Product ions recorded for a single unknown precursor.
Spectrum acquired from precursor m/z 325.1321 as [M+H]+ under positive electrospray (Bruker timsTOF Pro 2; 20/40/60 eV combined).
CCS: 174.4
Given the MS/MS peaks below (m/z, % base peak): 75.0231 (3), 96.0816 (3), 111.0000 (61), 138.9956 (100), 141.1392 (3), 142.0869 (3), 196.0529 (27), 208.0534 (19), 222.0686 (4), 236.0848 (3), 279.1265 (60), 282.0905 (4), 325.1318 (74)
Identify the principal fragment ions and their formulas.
279.1265 C15H20ClN2O+; 208.0534 C11H11ClNO+; 196.0529 C10H11ClNO+; 138.9956 C7H4ClO+; 111.0000 C6H4Cl+
Formula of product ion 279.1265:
C15H20ClN2O+
In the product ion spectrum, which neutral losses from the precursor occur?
CH2O2 (formic acid (or H2O + CO)) to 279.1265
Composition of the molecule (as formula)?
C16H21ClN2O3
Which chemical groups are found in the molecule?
carboxylic acid; amide; tertiary amine; benzene ring; aryl chloride
Compound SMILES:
O=C(c1cccc(Cl)c1)N1CCCN(C(CC)C(=O)O)CC1
